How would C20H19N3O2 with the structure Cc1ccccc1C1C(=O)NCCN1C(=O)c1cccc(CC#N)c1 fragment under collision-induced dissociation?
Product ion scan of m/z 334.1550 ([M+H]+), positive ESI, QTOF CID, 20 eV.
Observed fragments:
over 30%: m/z 144.045
5 to 30%: m/z 187.087 242.094 306.161
